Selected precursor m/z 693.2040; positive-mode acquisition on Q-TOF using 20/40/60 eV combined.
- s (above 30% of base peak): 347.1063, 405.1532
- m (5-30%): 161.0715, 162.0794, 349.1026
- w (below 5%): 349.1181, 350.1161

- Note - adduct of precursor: [2M+H]+
- Proposed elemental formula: C17H18N2O4S
- Structure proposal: CCOc1ccc(S(=O)(=O)Nc2ccc3c(c2)CCC(=O)N3)cc1
- Compound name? 4-ethoxy-N-(2-oxo-1,2,3,4-tetrahydroquinolin-6-yl)benzene-1-sulfonamide
